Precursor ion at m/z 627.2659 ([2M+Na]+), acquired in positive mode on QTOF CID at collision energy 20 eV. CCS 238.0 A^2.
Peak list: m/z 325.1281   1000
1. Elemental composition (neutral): C15H18N4O3
2. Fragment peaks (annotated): 325.1281 C15H18N4NaO3+
3. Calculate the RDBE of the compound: 9
